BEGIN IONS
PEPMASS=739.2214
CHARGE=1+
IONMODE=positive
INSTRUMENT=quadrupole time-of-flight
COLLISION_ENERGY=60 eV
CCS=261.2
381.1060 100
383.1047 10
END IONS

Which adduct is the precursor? [2M+Na]+
Monoisotopic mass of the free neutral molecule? 358.1163
Neutral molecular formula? C16H20F2N2O3S
